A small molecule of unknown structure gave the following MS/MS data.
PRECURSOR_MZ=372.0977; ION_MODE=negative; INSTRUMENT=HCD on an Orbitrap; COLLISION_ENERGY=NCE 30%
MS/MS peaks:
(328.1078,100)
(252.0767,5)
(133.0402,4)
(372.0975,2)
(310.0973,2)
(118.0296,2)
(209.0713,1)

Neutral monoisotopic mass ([M-H]-): 372.0977 + 1.0073 = 373.1050 Da
A 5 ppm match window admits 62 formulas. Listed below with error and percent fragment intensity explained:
C15H16N7O3P -0.7 ppm, 100%
C14H12FN9O3 +0.7 ppm, 100%
C13H19N5O6S -1.7 ppm, 99%
C11H13F2N9O4 -2.4 ppm, 100%
C21H15N3O4 -3.4 ppm, 100%
Equal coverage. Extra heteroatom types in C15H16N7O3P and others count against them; C21H15N3O4 stands (-3.4 ppm, RDBE 16).
Fragment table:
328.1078 C20H14N3O2-, loss of carbon dioxide (CO2)
252.0767 C14H10N3O2-, loss of C7H4O2
Ontology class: Organoheterocyclic compounds > Azoles > Triazoles
Identity: Deferasirox, C21H15N3O4, structure O=C(O)c1ccc(-n2nc(-c3ccccc3O)nc2-c2ccccc2O)cc1.
